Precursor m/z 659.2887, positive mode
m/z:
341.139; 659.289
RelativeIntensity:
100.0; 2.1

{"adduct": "[2M+Na]+", "neutral_mass": "318.1492", "formula": "C16H19FN4O2", "rdbe": "9", "instrument": "Bruker timsTOF Pro 2", "collision_energy": "20 eV", "ccs": "258.1"}
